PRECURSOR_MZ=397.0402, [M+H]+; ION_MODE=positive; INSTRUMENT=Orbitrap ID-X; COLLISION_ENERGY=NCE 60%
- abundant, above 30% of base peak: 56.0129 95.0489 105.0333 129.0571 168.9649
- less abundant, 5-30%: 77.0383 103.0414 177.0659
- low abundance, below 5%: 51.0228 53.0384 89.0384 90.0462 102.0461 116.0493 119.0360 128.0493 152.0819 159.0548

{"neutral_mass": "396.0334", "precursor_ion": "C17H14BrN6O+", "fragments": "168.9649 C7H6Br+, 90.0462 C7H6+, 77.0383 C6H5+", "diagnostic_ions": "77.0383 = phenyl", "formula": "C17H13BrN6O", "rdbe": "14", "groups": "benzene ring, aryl bromide", "smiles": "Brc1ccccc1Cc1nnn(Cc2noc(-c3ccccc3)n2)n1"}
